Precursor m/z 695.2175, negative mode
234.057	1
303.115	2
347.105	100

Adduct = [2M-H]-
Formula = C17H17FN2O5
Fragments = 347.105 C17H16FN2O5-
Smiles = O=C(O)C1COCCN1C(=O)CCc1ncc(-c2ccccc2F)o1
Name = 4-{3-[5-(2-fluorophenyl)-1,3-oxazol-2-yl]propanoyl}morpholine-3-carboxylic acid
Instrument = Bruker timsTOF Pro 2
Collision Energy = 20 eV
Ccs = 242.2
